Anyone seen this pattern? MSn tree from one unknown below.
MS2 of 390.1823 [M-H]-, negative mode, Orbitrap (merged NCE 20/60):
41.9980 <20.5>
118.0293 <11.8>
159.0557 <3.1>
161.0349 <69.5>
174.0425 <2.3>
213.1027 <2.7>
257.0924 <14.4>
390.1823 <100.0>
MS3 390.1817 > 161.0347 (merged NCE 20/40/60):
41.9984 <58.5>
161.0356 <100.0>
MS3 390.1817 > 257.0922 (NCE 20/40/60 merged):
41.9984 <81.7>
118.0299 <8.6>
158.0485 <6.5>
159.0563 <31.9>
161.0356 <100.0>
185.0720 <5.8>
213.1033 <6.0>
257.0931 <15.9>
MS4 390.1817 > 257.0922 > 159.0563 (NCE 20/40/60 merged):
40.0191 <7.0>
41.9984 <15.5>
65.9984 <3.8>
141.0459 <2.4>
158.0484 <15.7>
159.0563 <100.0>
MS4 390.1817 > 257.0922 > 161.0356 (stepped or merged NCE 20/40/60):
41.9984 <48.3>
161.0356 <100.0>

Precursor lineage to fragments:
C23H24N3O3- -(C15H19NO)-> C8H5N2O2-
C23H24N3O3- -(C9H11N)-> C14H13N2O3- -(C5H6O2)-> C9H7N2O-
C23H24N3O3- -(C9H11N)-> C14H13N2O3- -(C6H8O)-> C8H5N2O2-
formula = C23H25N3O3
smiles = O=C(CCCCCn1c(=O)[nH]c2ccccc2c1=O)N1CCc2ccccc2C1
